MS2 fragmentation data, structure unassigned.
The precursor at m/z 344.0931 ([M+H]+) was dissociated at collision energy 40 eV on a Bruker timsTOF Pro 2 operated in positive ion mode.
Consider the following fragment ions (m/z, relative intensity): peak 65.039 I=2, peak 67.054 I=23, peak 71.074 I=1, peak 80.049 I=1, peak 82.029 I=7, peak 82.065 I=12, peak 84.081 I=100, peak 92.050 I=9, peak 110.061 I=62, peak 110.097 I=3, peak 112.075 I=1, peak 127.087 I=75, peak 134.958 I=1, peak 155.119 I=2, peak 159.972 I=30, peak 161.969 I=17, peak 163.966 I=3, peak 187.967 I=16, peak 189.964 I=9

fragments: 159.972 C6H4Cl2N+; 127.087 C6H11N2O+; 110.061 C6H8NO+; 84.081 C5H10N+; 67.054 C5H7+
formula: C15H19Cl2N3O2
groups: amide, tertiary amine, benzene ring, piperidine, aryl chloride
smiles: CN(C)C1CCN(C(=O)C(=O)Nc2ccc(Cl)cc2Cl)CC1
